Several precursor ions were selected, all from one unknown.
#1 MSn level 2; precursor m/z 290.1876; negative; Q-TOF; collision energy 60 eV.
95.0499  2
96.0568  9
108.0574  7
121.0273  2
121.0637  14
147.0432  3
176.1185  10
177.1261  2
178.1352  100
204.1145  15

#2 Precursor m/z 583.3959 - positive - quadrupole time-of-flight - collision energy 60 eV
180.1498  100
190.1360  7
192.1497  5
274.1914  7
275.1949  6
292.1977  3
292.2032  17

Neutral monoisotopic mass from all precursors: 291.1949 from 290.1876 as [M-H]-; 291.1943 from 583.3959 as [2M+H]+.
{"formula": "C16H25N3O2", "fragments": "from the [2M+H]+ precursor, 292.2032 C16H26N3O2+, 274.1914 C16H24N3O+, 192.1497 C11H18N3+, 180.1498 C10H18N3+", "smiles": "O=C(Nc1cc(C2CCCCCC2)[nH]n1)C1CCOCC1"}
